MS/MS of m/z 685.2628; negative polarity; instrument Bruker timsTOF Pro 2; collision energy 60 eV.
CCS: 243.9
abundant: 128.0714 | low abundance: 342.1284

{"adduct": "[2M-H]-", "formula": "C15H19F2N3O4", "precursor_ion": "C30H37F4N6O8-", "fragments": "128.0714 C6H10NO2-", "smiles": "O=C(O)C1CCCN(C(=O)NCc2cccnc2OCC(F)F)C1", "name": "1-({[2-(2,2-difluoroethoxy)pyridin-3-yl]methyl}carbamoyl)piperidine-3-carboxylic acid"}
